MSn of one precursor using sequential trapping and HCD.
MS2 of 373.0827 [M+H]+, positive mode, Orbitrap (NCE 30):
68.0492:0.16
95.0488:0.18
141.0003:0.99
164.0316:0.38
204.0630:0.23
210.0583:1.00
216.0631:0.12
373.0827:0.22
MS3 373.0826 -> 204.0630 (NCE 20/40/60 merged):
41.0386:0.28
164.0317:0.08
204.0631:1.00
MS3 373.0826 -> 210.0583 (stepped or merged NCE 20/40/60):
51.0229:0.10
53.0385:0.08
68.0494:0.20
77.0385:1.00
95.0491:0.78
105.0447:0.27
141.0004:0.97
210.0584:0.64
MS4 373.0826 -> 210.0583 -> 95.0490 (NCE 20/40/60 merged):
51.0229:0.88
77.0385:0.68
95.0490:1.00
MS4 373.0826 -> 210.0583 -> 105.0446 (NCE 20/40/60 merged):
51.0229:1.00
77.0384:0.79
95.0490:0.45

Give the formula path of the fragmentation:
C16H16F3N2O3S+ -(C7H7NO2S)-> C9H9F3NO+
C16H16F3N2O3S+ -(C6H4F3NO)-> C10H12NO2S+
- Anyone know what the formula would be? C16H15F3N2O3S
- Candidate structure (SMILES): O=S(=O)(c1ccccc1)N1CCC(Oc2cc(C(F)(F)F)ccn2)C1
